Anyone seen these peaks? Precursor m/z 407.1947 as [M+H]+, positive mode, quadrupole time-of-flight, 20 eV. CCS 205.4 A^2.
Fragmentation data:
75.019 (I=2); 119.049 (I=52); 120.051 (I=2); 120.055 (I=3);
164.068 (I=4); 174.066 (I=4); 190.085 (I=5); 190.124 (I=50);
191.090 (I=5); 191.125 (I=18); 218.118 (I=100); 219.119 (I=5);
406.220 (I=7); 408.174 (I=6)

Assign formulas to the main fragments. 218.118 C13H16NO2+; 190.085 C9H11F3N+; 119.049 C8H7O+
Annotation, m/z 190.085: C9H11F3N+
Composition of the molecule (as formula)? C22H25F3N2O2
Total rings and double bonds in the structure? 10
Please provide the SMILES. Cc1ccccc1C(=O)NC(C(=O)NC(C)c1ccc(C(F)(F)F)cc1)C(C)C
